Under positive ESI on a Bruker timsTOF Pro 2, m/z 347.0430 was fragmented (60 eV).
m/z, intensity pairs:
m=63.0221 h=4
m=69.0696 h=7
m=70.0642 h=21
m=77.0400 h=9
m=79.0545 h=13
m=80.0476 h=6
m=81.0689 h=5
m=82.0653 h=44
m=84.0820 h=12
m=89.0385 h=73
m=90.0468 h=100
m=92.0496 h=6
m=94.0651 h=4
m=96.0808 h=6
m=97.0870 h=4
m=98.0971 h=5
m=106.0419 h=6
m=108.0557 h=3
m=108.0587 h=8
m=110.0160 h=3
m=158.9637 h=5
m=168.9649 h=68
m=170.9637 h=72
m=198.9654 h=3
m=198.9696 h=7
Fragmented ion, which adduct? [M+H]+. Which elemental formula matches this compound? C13H19BrN2O2S. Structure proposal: O=S(=O)(NCC1CCCNC1)c1ccc(C)cc1Br.
